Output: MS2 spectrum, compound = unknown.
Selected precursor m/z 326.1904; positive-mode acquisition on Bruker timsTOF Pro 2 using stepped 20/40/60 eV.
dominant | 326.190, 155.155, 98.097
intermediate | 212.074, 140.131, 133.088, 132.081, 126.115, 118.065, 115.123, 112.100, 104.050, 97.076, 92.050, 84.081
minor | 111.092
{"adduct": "[M+H]+", "neutral_mass": "325.1824", "precursor_ion": "C16H28N3O2S+", "fragments": "155.155 C9H19N2+; 98.097 C6H12N+; 84.081 C5H10N+", "formula": "C16H27N3O2S", "rdbe": "5", "groups": "tertiary amine; aniline nitrogen; benzene ring; piperazine", "smiles": "O=S(C)(=O)c1ccccc1NCC(C)N1CCN(CC)CC1"}
